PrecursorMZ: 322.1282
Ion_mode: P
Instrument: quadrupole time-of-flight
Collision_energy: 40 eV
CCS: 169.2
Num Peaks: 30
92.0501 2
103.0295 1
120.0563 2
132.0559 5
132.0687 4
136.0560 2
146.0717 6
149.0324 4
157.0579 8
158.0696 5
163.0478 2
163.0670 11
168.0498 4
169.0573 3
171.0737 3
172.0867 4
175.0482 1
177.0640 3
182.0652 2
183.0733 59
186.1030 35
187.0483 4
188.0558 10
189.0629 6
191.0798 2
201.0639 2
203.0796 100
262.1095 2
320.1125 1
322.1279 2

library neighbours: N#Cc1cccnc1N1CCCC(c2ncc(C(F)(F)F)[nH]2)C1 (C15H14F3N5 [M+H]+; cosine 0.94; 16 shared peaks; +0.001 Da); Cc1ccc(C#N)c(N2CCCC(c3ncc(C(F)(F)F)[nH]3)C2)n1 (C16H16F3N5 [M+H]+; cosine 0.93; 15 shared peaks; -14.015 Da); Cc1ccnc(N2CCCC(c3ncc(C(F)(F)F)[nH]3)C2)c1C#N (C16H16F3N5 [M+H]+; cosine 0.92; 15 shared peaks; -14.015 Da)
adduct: [M+H]+
neutral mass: 321.1201
candidate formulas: C14H21F2NO3S (-0.3 ppm), C15H14F3N5 (+2.5 ppm), C14H18F3NO4 (+6.6 ppm); 44 CHNOPSFCl formulas within 10 ppm
formula: C15H14F3N5
fragments: 203.0796 C9H10F3N2+; 186.1030 C11H12N3+; 183.0733 C9H9F2N2+
name: 2-{3-[5-(trifluoromethyl)-1H-imidazol-2-yl]piperidin-1-yl}pyridine-4-carbonitrile
smiles: N#Cc1ccnc(N2CCCC(c3ncc(C(F)(F)F)[nH]3)C2)c1
